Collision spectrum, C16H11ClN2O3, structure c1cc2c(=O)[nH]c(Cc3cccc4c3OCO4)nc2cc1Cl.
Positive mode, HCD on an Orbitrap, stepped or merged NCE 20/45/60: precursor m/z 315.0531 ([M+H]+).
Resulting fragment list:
over 30%: 135.0441, 315.0532 | 5 to 30%: 79.0542, 95.0491, 105.0335, 154.0055, 166.0056, 257.0477, 285.0430 | up to 5%: 104.0495, 107.0492, 163.0059, 163.9898, 240.0213, 267.0323, 269.0481
